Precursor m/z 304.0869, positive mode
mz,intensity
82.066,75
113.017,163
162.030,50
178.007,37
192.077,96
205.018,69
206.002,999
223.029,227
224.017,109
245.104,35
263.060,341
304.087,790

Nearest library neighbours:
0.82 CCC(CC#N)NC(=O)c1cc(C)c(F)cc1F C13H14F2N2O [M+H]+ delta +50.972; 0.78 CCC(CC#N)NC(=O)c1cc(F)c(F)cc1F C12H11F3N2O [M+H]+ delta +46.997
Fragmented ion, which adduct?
[M+H]+
Composition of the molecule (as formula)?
C13H13N5O2S
Connectivity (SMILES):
CCC(CC#N)NC(=O)c1coc(Sc2ncccn2)n1
Which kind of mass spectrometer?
Bruker timsTOF Pro 2
Collision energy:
20 eV
CCS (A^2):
165.8
